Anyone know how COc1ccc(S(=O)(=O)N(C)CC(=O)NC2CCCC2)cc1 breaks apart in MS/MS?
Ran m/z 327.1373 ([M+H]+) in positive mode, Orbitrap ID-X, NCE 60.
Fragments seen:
strong (>30%): 44.0493 [C2H6N+] 135.0550 171.0110 [C7H7O3S+] 123.0437 125.0594 95.0488 [C6H7O+]
medium (5-30%): 105.0443 92.0253 [C6H4O+] 79.0538 [C6H7+] 91.0538 [C7H7+] 77.0382 [C6H5+] 53.0383 [C4H5+]
weak (<5%): 69.0695 [C5H9+]
